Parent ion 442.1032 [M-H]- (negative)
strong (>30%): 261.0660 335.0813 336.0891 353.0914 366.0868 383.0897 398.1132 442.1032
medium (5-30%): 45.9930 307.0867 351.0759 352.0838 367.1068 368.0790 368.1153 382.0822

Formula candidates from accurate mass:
C33H14FN (-1.2 ppm), C24H17N3O6 (-2.8 ppm), C18H21ClF2N5O2P (+3.5 ppm); 141 CHNOPSFCl formulas within 5 ppm
Which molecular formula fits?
C24H17N3O6
Exercise: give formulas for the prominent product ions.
398.1132 C23H16N3O4-; 353.0914 C22H13N2O3-; 261.0660 C16H9N2O2-
Substructure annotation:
carboxylic acid, methoxy, nitro, benzene ring, pyrimidine
Name:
QNZ46
Translate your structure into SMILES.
c1c(OC)ccc2nc(C=Cc3cccc([N+](=O)[O-])c3)n(-c3ccc(C(=O)O)cc3)c(=O)c12
Instrument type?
Orbitrap ID-X, MSn scans merged into one pseudo-MS2
Collision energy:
merged NCE 20/30/40/60
